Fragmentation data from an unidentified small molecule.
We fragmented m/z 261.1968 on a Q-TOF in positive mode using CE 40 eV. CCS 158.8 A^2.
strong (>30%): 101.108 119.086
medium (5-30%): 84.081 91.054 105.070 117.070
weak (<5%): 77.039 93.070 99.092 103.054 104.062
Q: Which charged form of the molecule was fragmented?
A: [M+H]+
Q: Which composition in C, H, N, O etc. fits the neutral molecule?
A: C16H24N2O
Q: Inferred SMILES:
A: Cc1ccccc1C(C)CC(=O)N1CCNCC1C
